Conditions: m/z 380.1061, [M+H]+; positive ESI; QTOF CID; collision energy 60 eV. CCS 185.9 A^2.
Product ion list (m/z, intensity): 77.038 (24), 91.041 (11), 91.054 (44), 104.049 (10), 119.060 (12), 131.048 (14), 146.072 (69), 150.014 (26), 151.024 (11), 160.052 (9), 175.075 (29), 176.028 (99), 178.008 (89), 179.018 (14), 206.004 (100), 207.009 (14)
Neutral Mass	379.0991
Formula	C20H17N3O3S
Smiles	CCc1cc2c(CSc3nncn3-c3ccccc3)cc(=O)oc2cc1O
Name	6-ethyl-7-hydroxy-4-{[(4-phenyl-4H-1,2,4-triazol-3-yl)sulfanyl]methyl}-2H-chromen-2-one
